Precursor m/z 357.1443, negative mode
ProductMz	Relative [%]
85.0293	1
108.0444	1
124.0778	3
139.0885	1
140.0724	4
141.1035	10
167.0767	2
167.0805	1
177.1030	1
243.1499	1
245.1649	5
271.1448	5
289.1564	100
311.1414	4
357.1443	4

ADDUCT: [M-H]-
CANDIDATE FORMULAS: C11H26N4O7S (-1.8 ppm), C19H22N2O5 (-3.6 ppm), C14H22N4O7 (+7.6 ppm); 73 CHNOPSFCl formulas within 10 ppm
FORMULA: C19H22N2O5
PRECURSOR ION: C19H21N2O5-
SMILES: COc1cccc2cc(C(=O)NC3CCN(C4CCOCC4)C3=O)oc12
INSTRUMENT: Bruker timsTOF Pro 2
COLLISION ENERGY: stepped 20/40/60 eV
CCS: 183.7
